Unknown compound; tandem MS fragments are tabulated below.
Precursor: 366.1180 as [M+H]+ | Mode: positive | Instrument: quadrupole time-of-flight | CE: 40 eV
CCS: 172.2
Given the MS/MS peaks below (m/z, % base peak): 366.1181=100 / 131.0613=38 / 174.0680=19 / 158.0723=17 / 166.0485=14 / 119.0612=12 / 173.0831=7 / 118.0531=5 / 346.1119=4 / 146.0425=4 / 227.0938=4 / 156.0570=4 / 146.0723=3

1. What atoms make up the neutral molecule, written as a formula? C16H14F3N5O2
2. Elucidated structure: O=C1CC(c2nc(Cn3cnc4ccccc43)no2)CN1CC(F)(F)F
